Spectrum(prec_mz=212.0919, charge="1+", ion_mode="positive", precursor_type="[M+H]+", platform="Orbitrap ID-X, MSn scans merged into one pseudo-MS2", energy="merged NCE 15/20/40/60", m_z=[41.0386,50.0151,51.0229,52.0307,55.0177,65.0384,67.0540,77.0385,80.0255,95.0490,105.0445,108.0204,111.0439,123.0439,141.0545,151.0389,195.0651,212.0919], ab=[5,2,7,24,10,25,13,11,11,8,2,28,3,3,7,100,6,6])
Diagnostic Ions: 77.0385 = phenyl
Formula: C10H13NO4
Smiles: COc1cc(C(=O)NCCO)ccc1O
Name: Bryonamide B
